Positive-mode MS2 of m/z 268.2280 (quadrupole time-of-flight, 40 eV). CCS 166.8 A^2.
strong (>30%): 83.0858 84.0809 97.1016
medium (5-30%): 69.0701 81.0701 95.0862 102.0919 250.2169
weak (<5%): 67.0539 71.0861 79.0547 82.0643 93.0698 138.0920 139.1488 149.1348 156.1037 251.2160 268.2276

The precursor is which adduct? [M+H]+
Neutral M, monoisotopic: 267.2198
Determine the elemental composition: C16H29NO2
Do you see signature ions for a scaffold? 84.0809 = tetrahydropyridinium (piperidine type)
Annotated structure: C(C1CCCCC1)C(CC)C(=O)N1CCC(O)CC1
